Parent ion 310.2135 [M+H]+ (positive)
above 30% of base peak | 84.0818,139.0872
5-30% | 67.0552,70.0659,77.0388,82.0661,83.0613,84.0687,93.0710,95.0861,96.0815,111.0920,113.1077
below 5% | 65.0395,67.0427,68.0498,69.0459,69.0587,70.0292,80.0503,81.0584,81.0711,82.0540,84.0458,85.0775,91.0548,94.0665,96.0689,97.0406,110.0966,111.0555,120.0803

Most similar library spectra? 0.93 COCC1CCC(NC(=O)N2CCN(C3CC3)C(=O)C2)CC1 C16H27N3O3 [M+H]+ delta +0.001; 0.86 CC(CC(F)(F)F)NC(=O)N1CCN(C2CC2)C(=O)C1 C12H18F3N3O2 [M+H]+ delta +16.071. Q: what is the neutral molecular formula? C16H27N3O3. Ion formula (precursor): C16H28N3O3+. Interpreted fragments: 139.0872 C7H11N2O+; 95.0861 C7H11+; 84.0818 C5H10N+. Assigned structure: COC1CCC(CNC(=O)N2CCN(C3CC3)C(=O)C2)CC1. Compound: 4-cyclopropyl-N-[(4-methoxycyclohexyl)methyl]-3-oxopiperazine-1-carboxamide. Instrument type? Bruker timsTOF Pro 2. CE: 60 eV. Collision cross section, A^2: 167.4.
